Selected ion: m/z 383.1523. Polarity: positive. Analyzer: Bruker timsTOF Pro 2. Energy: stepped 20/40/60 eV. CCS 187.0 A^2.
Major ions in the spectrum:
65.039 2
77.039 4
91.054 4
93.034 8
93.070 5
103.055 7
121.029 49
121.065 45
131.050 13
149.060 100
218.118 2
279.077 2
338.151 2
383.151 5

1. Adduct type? [M+H]+
2. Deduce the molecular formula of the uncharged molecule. C20H19FN4O3
3. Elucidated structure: CCOc1ccccc1C(=O)N1CCCC1c1nc(-c2ccc(F)cn2)no1
